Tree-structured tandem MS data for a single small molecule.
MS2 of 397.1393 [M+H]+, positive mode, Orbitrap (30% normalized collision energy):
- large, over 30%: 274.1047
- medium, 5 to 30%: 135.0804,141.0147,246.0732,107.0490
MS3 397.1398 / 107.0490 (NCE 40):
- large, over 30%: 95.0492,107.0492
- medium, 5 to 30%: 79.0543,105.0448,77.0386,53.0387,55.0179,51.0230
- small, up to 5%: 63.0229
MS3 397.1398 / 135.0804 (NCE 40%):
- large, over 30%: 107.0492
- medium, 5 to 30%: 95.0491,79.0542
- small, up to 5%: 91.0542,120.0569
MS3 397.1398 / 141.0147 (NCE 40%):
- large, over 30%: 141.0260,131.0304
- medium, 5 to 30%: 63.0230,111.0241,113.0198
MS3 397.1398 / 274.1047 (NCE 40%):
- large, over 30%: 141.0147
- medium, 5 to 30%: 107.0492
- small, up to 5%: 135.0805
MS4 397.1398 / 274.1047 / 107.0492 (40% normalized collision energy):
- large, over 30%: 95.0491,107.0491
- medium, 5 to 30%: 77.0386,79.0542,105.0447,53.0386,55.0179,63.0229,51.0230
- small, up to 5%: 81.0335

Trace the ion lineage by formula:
C19H23F2N2O3S+, minus C12H20N2O2S gives C7H3F2O+
C19H23F2N2O3S+, minus C3H9NO2S gives C16H14F2NO+
Q: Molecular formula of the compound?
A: C19H22F2N2O3S
Q: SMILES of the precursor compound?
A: CC(CNS(=O)(=O)C(C)C)c1ccc(NC(=O)c2cc(F)cc(F)c2)cc1
